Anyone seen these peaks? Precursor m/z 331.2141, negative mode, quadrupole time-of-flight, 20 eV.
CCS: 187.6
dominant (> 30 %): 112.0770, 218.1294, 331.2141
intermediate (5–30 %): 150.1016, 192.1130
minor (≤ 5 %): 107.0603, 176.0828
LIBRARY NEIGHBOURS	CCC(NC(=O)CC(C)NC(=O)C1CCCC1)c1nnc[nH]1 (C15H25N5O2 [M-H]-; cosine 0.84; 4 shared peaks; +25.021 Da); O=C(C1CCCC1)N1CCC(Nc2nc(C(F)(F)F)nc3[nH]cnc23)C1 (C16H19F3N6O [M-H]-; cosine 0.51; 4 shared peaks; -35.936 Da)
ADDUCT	[M-H]-
FORMULA	C18H28N4O2
FRAGMENTS	218.1294 C12H16N3O-; 192.1130 C10H14N3O-; 112.0770 C6H10NO-
SMILES	Cc1cccc(NCCNC(=O)CC(C)NC(=O)C2CCCC2)n1
